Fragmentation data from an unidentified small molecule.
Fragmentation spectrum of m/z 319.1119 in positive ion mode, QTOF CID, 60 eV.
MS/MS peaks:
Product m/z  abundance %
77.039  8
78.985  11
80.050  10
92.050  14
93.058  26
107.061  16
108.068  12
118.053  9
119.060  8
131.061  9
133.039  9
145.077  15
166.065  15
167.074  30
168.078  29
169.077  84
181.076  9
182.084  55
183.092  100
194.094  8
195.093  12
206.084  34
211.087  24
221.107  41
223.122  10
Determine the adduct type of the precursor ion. [M+H]+
Give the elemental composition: C16H18N2O3S
Translate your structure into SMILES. CC(C(=O)Nc1ccccc1Nc1ccccc1)S(C)(=O)=O
